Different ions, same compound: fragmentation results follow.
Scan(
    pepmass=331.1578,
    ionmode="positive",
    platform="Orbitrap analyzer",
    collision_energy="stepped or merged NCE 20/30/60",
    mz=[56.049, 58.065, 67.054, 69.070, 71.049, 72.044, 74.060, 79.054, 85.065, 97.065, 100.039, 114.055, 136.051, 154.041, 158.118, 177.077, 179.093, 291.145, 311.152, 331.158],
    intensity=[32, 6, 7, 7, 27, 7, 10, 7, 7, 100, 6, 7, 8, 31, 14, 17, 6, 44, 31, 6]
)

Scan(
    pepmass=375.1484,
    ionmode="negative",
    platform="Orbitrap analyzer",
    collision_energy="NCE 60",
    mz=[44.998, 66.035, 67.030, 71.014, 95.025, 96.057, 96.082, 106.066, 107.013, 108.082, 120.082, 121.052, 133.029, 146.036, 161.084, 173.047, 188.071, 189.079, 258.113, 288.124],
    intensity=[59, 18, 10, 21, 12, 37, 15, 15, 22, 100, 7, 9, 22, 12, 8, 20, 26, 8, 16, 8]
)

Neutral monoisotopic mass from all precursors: 330.1505 from 331.1578 as [M+H]+, 330.1502 from 375.1484 as [M+HCOO]-.
Formula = C14H20F2N4O3
Fragments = from the [M+HCOO]- precursor, 108.082 C7H10N-, 106.066 C7H8N-, 96.057 C4H6N3-, 71.014 C3H3O2-, 66.035 C4H4N-
Smiles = Cn1ncc(NC(=O)N2CCOC(C3CCCO3)C2)c1C(F)F
